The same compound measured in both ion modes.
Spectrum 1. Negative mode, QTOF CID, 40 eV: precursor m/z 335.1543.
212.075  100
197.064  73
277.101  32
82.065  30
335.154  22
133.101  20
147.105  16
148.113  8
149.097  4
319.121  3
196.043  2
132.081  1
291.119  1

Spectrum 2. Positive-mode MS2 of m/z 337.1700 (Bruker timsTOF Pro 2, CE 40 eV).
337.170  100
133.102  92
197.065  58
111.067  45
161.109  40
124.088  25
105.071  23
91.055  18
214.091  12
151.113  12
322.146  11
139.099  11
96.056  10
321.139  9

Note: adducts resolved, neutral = 336.1616 from 335.1543 as [M-H]-; 336.1627 from 337.1700 as [M+H]+.
Question: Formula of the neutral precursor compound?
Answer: C16H24N4O2S
Question: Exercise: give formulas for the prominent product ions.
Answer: from the [M-H]- precursor, 212.075 C10H14NO2S-, 197.064 C10H13O2S-, 133.101 C10H13-
Question: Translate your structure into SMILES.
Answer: CCn1nnc(C)c1CNS(=O)(=O)c1ccc(C(C)(C)C)cc1
